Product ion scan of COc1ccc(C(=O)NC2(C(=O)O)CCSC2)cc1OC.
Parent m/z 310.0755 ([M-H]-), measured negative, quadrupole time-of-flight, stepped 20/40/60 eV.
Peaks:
107.013 3% | 121.030 16% [C7H5O2-] | 122.037 4% [C7H6O2-] |
136.053 15% [C8H8O2-] | 137.061 2% [C8H9O2-] | 164.048 3% [C9H8O3-] |
175.027 3% [C9H5NO3-] | 179.071 8% | 189.043 4% [C10H7NO3-] |
190.051 11% [C10H8NO3-] | 204.066 4% [C11H10NO3-] | 220.098 100% [C12H14NO3-] |
266.085 2% [C13H16NO3S-] | 310.075 6% [C14H16NO5S-]
Ion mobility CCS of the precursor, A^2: 177.7
